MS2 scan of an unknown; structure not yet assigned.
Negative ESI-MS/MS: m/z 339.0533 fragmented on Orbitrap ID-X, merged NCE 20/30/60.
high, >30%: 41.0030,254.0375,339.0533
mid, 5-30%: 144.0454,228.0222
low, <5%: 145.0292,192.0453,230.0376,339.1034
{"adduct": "[M-H]-", "formula": "C18H13ClN2O3", "smiles": "O=C(Nc1ccc(Cl)cc1C(=O)c1ccccc1)c1cc(C)no1"}
